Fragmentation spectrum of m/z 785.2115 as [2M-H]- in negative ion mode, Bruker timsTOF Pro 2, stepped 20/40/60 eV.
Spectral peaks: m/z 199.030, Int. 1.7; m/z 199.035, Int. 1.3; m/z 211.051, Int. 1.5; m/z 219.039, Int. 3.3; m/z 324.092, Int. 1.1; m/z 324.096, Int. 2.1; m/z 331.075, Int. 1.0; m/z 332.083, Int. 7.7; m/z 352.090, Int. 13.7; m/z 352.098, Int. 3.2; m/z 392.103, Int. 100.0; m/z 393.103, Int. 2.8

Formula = C19H15F4N3O2
Precursor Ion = C38H29F8N6O4-
Groups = amide; benzene ring; pyrazole; trifluoromethyl; aryl fluoride
Smiles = c1cc(-n2[nH]c(C(=O)NC(c3ccc(F)cc3)C(F)(F)F)cc2=O)ccc1C
